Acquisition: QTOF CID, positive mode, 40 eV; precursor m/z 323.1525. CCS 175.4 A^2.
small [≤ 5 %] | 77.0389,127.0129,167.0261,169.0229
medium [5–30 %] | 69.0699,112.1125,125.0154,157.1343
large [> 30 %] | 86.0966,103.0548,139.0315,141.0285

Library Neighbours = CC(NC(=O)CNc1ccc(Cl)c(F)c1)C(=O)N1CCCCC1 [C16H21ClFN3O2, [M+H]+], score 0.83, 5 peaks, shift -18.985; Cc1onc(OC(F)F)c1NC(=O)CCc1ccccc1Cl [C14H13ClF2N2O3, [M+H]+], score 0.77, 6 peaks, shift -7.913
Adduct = [M+H]+
Formula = C17H23ClN2O2
Smiles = CC(NC(=O)CCc1ccccc1Cl)C(=O)NC1CCCC1
